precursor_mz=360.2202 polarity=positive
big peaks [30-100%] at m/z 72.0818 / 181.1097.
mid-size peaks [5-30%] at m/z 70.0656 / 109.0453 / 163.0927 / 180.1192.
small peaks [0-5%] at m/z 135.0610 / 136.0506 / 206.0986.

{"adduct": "[M+H]+", "neutral_mass": "359.2121", "formula": "C19H26FN5O", "fragments": "181.1097 C8H13N4O+, 180.1192 C11H15FN+, 163.0927 C11H12F+, 136.0506 C6H6N3O+, 135.0610 C9H8F+, 109.0453 C7H6F+, 72.0818 C4H10N+, 70.0656 C4H8N+", "diagnostic_ions": "109.0453 = fluorobenzyl, 70.0656 = pyrrolinium (proline/pyrrolidine immonium)", "smiles": "C1CC(Cc2ccc(F)cc2)N(C(=O)Nc2ccn(CCN(C)C)n2)C1", "instrument": "Bruker timsTOF Pro 2", "collision_energy": "40 eV", "ccs": "181.8"}
